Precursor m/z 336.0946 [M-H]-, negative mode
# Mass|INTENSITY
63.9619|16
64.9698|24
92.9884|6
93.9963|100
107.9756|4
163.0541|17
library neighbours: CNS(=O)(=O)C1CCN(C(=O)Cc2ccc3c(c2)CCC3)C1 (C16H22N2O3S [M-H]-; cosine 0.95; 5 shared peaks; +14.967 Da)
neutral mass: 337.1020
candidate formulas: C11H17F2N5O3S (-0.4 ppm), C14H19N5OS2 (-3.6 ppm), C21H17ClFN (-4.4 ppm), C10H16FN5O7 (-4.4 ppm); 36 CHNOPSFCl formulas within 5 ppm
formula: C11H17F2N5O3S
fragments: 163.0541 C5H11N2O2S-; 93.9963 CH4NO2S-; 92.9884 CH3NO2S-; 64.9698 HO2S-; 63.9619 O2S-
smiles: CNS(=O)(=O)C1CCN(C(=O)Nc2cnn(C)c2C(F)F)C1
instrument: Orbitrap ID-X
collision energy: NCE 60
